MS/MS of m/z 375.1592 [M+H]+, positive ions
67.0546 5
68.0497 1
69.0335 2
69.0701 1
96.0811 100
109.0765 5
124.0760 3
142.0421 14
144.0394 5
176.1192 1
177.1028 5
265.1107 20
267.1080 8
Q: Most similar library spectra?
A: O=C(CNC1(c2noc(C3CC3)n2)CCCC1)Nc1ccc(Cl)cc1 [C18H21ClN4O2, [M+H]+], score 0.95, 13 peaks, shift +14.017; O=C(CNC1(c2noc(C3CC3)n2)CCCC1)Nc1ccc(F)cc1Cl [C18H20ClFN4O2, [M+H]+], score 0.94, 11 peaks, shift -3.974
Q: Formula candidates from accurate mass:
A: C19H23ClN4O2 (+2.6 ppm), C16H23FN2O7 (+8.0 ppm), C9H27ClN10S2 (-8.3 ppm), C13H28Cl2N4O4 (+8.5 ppm), C25H20F2O (+9.9 ppm); 102 CHNOPSFCl formulas within 10 ppm
Q: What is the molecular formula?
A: C19H23ClN4O2
Q: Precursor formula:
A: C19H24ClN4O2+
Q: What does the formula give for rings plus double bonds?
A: 10
Q: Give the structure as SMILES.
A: Cc1ccc(NC(=O)CNC2(c3noc(C4CC4)n3)CCCC2)cc1Cl
Q: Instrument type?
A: Bruker timsTOF Pro 2
Q: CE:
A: 40 eV
Q: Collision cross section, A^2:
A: 191.3
